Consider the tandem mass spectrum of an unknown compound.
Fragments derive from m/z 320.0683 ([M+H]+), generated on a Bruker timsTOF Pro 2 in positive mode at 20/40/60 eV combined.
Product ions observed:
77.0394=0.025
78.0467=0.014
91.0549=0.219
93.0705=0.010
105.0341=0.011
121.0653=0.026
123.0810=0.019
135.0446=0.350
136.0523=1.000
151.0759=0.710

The [M+H]+ assignment implies a neutral mass of 320.0683 - 1.0073 = 319.0610 Da.
formula_candidates=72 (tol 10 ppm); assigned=C12H12F3N3O2S; error=+2.5 ppm; rdbe=7
Subformula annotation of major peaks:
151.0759 C9H11O2+, loss of C3H2F3N3S
135.0446 C8H7O2+, loss of C4H6F3N3S
Matched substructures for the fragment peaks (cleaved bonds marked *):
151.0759 *Cc1cccc(OC)c1OC
135.0446 *c1cccc(OC)c1OC
Hit: N-[(2,3-dimethoxyphenyl)methyl]-5-(trifluoromethyl)-1,3,4-thiadiazol-2-amine, C12H12F3N3O2S, COc1cccc(CNc2nnc(C(F)(F)F)s2)c1OC
Be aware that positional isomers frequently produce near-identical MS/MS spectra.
